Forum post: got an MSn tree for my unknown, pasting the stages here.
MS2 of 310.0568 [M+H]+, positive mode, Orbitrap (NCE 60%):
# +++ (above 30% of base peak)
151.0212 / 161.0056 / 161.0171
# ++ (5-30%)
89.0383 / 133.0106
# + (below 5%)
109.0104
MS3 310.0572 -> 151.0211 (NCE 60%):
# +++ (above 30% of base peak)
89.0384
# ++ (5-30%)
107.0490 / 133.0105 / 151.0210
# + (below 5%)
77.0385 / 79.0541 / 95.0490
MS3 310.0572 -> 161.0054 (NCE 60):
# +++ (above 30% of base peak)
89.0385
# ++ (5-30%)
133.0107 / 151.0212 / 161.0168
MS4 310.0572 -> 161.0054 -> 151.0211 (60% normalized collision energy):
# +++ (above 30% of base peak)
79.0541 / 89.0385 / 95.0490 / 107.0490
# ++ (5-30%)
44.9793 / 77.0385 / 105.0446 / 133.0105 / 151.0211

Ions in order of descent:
C14H16NO3S2+ -(C5H11NO2S)-> C9H5OS+
Q: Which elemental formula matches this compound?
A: C14H15NO3S2
Q: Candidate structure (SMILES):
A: CS(=O)(=O)C1CCN(C(=O)c2ccc3sccc3c2)C1
